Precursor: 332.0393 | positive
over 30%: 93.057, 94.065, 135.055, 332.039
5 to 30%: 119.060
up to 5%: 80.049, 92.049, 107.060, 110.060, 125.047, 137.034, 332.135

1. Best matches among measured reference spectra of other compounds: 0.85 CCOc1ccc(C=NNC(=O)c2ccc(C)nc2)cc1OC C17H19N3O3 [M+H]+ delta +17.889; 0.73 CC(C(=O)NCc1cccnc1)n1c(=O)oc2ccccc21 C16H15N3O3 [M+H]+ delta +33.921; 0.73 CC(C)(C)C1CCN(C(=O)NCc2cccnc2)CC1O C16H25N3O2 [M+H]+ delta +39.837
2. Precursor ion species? [M+H]+
3. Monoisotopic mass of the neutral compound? 331.0320
4. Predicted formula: C15H14BrN3O
5. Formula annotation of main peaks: 135.055 C7H7N2O+; 94.065 C6H8N+; 93.057 C6H7N+
6. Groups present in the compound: amide, benzene ring, pyridine, aryl bromide
7. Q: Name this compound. p-Bromoacetophenone 6-methyl-3-pyridinecarbonylhydrazone
8. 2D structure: Brc1ccc(C(C)=NNC(=O)c2ccc(C)nc2)cc1
9. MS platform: Orbitrap ID-X
10. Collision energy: NCE 20/45/60 merged
